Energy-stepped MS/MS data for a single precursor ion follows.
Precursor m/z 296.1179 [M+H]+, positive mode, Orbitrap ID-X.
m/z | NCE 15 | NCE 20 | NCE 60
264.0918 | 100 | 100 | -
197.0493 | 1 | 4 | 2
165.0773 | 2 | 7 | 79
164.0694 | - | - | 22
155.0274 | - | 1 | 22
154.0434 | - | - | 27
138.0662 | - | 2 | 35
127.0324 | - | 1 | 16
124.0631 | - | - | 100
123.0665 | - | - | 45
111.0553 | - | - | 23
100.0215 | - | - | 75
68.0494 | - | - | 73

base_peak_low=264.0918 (C11H14N5OS+); base_peak_high=124.0631 (C6H8N2O+)
formula	C12H17N5O2S
smiles	COC(C)(C)c1nsc(NCc2nc(C)cc(=O)[nH]2)n1
